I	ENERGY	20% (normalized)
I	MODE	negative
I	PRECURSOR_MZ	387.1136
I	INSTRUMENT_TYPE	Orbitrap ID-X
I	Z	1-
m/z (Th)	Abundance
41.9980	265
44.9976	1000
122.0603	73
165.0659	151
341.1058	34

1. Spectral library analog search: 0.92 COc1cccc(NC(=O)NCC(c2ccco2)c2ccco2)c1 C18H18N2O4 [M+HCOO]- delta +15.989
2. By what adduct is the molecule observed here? [M+HCOO]-
3. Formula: C17H18N4O2S
4. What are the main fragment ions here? 41.9980 CNO-
5. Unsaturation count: 11
6. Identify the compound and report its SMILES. COc1ccccc1NC(=O)NCC(c1cccs1)n1cccn1
